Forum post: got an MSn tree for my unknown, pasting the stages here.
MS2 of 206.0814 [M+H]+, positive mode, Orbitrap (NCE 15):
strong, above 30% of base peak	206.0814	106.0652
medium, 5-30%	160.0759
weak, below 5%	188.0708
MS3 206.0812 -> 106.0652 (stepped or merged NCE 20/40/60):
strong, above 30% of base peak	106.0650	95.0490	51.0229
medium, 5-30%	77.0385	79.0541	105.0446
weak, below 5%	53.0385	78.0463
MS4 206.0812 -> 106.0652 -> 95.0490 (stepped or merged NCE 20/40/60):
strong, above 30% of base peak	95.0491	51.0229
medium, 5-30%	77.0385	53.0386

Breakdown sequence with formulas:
C11H12NO3+ -(C4H4O3)-> C7H8N+
Based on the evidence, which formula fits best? C11H11NO3. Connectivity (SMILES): c1cccc(N2CC(C(=O)O)CC2=O)c1.
